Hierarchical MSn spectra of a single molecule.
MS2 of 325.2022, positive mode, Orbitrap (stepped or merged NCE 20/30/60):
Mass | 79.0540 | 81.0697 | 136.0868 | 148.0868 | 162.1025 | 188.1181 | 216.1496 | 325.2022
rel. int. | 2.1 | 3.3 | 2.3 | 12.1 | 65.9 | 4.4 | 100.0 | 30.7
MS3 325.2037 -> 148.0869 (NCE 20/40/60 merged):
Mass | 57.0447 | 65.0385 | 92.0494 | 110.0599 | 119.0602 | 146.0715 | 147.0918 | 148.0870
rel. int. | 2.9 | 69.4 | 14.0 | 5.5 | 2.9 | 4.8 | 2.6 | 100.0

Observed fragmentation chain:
C19H25N4O+ -(C11H15NO)-> C8H10N3+
- Note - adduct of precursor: [M+H]+
- From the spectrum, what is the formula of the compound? C19H24N4O
- Predicted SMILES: Cc1cccc(OCC2CCCN(c3cc(C4CC4)ncn3)C2)n1
